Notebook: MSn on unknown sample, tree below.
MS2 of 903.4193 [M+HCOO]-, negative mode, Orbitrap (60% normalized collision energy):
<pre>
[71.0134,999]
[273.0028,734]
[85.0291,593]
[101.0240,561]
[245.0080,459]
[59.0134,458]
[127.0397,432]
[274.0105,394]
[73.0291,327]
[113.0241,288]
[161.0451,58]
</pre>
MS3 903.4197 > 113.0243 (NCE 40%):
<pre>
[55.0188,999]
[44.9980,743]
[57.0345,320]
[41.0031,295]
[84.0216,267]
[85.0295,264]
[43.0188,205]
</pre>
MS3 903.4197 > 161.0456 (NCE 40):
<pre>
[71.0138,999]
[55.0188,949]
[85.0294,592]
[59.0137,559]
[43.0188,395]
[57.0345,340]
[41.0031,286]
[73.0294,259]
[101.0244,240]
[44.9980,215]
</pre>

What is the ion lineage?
C43H67O20- -(C38H62O17)-> C5H5O3-
C43H67O20- -(C37H58O15)-> C6H9O5-
Q: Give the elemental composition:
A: C42H66O18
Q: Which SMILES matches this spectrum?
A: COC1CC(OC2CCC3(C)C(CCC4C3CCC3(C)C(C5=CC(=O)OC5)C(O)CC43O)C2)OC(C)C1OC1OC(COC2OC(CO)C(O)C(O)C2O)C(O)C(O)C1O
